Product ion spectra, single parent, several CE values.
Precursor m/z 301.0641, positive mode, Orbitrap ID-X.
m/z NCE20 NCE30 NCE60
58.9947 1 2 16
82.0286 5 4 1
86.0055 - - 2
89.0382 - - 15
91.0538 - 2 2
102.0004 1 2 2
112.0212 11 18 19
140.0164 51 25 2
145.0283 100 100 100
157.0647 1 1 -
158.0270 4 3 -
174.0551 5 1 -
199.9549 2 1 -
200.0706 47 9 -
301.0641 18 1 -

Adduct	[M+H]+
Fragments	200.0706 C12H10NO2+; 145.0283 C9H5O2+; 140.0164 C6H6NOS+; 112.0212 C5H6NS+; 89.0382 C7H5+
Formula	C15H12N2O3S
Smiles	O=C(c1cc2ccccc2o1)N1CC(Oc2nccs2)C1
